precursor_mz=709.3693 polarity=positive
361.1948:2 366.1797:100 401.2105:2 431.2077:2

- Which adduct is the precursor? [2M+Na]+
- Provide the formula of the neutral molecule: C19H25N3O3
- What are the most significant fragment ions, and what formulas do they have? 366.1797 C19H25N3NaO3+
- MS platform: Bruker timsTOF Pro 2
- CE: 40 eV
- CCS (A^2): 276.9
